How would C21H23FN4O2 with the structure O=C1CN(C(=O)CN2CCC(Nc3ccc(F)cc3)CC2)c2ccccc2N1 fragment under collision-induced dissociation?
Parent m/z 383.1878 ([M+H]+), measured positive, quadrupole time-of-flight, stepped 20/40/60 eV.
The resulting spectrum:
│ m/z │ intensité │
│ 383.188 │ 87 │
│ 272.140 │ 100 │
│ 218.093 │ 3 │
│ 207.130 │ 10 │
│ 190.098 │ 3 │
│ 164.088 │ 17 │
│ 161.072 │ 65 │
│ 149.068 │ 3 │
│ 133.077 │ 47 │
│ 124.077 │ 4 │
│ 96.082 │ 36 │
│ 92.051 │ 4 │
Collision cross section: 197.2
